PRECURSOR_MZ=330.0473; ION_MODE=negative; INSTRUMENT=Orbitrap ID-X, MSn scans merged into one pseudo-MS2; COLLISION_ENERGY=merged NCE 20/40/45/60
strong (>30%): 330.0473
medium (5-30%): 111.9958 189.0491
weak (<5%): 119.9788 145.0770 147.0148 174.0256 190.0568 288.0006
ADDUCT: [M-H]-
FORMULA: C16H14ClN3OS
SMILES: CC1CCc2c(sc(NC(=O)c3cccnc3Cl)c2C#N)C1
